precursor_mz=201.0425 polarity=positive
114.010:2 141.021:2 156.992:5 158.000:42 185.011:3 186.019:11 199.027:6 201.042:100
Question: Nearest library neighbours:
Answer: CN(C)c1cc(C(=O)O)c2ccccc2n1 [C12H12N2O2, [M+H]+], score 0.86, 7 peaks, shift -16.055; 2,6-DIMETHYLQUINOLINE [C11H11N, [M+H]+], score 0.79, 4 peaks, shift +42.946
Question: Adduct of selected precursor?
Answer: [M+H]+
Question: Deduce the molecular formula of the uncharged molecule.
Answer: C8H9ClN2O2
Question: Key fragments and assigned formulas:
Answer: 186.019 C7H7ClN2O2+; 185.011 C7H6ClN2O2+; 158.000 C6H5ClNO2+; 156.992 C6H4ClNO2+
Question: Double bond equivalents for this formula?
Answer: 5
Question: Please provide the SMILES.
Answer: CN(C)c1ncc(C(=O)O)cc1Cl
Question: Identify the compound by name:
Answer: 5-chloro-6-(dimethylamino)pyridine-3-carboxylic acid
Question: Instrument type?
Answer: Orbitrap ID-X
Question: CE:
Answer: NCE 20/45/60 merged
